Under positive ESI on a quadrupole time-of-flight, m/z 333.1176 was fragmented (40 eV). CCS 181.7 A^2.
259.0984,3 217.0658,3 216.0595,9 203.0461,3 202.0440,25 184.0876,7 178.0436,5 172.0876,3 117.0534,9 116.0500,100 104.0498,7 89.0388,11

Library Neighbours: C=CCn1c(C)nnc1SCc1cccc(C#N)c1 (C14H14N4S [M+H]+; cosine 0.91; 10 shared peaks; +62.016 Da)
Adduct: [M+H]+
Formula: C19H16N4S
Fragments: 202.0440 C10H8N3S+, 116.0500 C8H6N+, 89.0388 C7H5+
Smiles: c1(SCc2ccc(C#N)cc2)nnc(-c2ccccc2)n1CC=C
